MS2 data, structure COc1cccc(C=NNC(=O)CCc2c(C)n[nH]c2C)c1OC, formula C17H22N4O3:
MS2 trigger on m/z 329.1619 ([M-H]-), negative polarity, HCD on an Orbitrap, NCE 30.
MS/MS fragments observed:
m/z интенсивность
132.032 13
147.056 100
148.040 24
157.040 7
159.019 8
179.082 7
180.114 7
329.161 7
